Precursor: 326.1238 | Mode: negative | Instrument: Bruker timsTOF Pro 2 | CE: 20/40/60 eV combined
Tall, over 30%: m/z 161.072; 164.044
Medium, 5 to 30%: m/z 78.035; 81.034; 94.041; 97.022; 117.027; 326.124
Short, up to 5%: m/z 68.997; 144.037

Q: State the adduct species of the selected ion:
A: [M-H]-
Q: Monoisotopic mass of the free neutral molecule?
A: 327.1307
Q: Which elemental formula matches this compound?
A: C14H16F3N5O
Q: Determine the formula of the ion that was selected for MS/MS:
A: C14H15F3N5O-
Q: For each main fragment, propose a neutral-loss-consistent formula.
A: 164.044 C5H5F3N3-; 161.072 C9H9N2O-; 144.037 C5H4F2N3-; 94.041 C4H4N3-; 78.035 C5H4N-
Q: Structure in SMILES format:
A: CCC(NC(=O)Nc1cnn(CC(F)(F)F)c1)c1ccncc1
